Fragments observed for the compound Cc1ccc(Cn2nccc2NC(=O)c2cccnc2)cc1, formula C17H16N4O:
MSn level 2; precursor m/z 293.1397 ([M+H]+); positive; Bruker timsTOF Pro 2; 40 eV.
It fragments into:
77.0385 68 C6H5+
79.0417 79 C5H5N+
79.0542 84 C6H7+
80.0491 41 C5H6N+
103.0542 69 C8H7+
105.0702 999 C8H9+
187.0624 46 C9H7N4O+
188.0683 28 C9H8N4O+
Collision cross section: 172.3
